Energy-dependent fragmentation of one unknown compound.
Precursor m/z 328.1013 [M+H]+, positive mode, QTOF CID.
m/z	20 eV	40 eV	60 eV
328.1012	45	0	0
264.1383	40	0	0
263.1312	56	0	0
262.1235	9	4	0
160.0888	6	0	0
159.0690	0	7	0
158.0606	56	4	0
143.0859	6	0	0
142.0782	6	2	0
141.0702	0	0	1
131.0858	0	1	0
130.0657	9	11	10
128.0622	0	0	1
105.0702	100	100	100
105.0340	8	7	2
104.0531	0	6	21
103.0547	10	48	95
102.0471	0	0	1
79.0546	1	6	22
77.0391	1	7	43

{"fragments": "158.0606 C10H8NO+, 130.0657 C9H8N+, 105.0702 C8H9+, 103.0547 C8H7+, 79.0546 C6H7+, 77.0391 C6H5+", "formula": "C18H17NO3S", "smiles": "Cc1cccc(CS(=O)(=O)Cc2coc(-c3ccccc3)n2)c1"}
